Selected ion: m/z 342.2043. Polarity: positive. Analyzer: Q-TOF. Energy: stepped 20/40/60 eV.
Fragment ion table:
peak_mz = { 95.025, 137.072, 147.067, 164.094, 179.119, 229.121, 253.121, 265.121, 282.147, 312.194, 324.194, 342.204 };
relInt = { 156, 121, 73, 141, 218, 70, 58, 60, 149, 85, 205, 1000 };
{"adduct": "[M+H]+", "neutral_losses": "H2O (water) to 324.194", "formula": "C17H23N7O", "smiles": "Cc1nc(NC2CCOC2c2ccnn2C(C)C)c2cnn(C)c2n1"}
